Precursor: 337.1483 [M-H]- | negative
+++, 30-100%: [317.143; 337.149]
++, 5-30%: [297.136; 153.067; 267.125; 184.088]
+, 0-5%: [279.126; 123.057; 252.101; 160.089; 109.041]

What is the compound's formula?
C16H20F2N4O2
Index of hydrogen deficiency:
8
Substructures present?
amide; tertiary amine; benzene ring; morpholine; imidazole
Structure, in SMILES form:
Cc1ccc2[nH]c(CNC(=O)C3COCCN3CC(F)F)nc2c1
Which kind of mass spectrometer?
Bruker timsTOF Pro 2
Collision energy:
20 eV
Collision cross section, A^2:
179.1
